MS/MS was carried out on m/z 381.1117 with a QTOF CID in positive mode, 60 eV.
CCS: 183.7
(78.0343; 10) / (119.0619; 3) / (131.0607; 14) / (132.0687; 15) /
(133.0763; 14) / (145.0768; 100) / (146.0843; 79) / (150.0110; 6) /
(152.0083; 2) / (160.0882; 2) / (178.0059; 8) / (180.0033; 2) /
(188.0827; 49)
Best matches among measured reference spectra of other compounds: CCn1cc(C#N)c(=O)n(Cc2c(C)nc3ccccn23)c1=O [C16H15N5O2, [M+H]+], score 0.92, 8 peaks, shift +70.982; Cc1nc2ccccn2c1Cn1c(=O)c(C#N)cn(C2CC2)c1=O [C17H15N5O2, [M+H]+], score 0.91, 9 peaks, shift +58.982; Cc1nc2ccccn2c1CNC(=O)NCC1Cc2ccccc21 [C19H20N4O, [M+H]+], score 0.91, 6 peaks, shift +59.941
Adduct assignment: [M+H]+
Determine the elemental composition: C20H17ClN4O2
Annotated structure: Cc1nc2ccccn2c1CNC(=O)c1c(-c2ccccc2Cl)noc1C
Structure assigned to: 3-(2-chlorophenyl)-5-methyl-N-({2-methylimidazo[1,2-a]pyridin-3-yl}methyl)-1,2-oxazole-4-carboxamide
